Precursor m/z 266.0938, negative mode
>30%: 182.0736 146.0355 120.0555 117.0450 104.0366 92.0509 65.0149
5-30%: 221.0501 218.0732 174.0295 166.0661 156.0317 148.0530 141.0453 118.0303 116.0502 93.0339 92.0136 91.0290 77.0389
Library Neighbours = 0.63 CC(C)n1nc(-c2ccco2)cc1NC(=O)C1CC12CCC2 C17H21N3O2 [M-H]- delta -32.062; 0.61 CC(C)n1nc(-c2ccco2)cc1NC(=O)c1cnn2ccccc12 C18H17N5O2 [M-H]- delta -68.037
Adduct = [M-H]-
Formula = C15H13N3O2
Fragments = 146.0355 C7H4N3O-; 120.0555 C6H6N3-; 117.0450 C7H5N2-
Groups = amide; benzene ring; furan; pyrazole
Smiles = CC(=O)Nc1cc(-c2ccoc2)nn1-c1ccccc1
Instrument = Bruker timsTOF Pro 2
Collision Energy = 60 eV
Ccs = 163.7
